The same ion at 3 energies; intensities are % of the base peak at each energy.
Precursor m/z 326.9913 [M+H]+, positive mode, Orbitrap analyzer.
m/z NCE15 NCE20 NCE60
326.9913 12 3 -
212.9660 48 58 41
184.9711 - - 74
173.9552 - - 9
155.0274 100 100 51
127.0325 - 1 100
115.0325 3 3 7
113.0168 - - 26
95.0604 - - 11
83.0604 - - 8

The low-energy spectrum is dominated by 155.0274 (C6H7N2OS+), the high-energy spectrum by 127.0325 (C5H7N2S+).
Question: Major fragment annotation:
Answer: 212.9660 C7H6BrN2O+; 184.9711 C6H6BrN2+; 155.0274 C6H7N2OS+; 127.0325 C5H7N2S+; 113.0168 C4H5N2S+; 95.0604 C5H7N2+
Question: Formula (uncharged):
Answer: C11H11BrN4OS
Question: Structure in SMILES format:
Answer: Cn1ccnc1SCC(=O)Nc1ccc(Br)cn1
Question: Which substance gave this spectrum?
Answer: N-(5-bromopyridin-2-yl)-2-[(1-methyl-1H-imidazol-2-yl)sulfanyl]acetamide
